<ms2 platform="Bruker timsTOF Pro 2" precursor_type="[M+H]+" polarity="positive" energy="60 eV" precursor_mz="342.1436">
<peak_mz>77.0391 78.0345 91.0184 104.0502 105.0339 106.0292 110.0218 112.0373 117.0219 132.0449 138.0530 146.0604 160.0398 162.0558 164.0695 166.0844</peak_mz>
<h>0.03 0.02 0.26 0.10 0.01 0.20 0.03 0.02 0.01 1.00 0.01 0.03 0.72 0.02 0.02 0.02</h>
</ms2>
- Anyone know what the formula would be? C16H18F3N3O2
- Give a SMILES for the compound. Cc1nc2c(C(=O)NCC3CCN(CC(F)(F)F)C3)cccc2o1
- What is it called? 2-methyl-N-{[1-(2,2,2-trifluoroethyl)pyrrolidin-3-yl]methyl}-1,3-benzoxazole-4-carboxamide
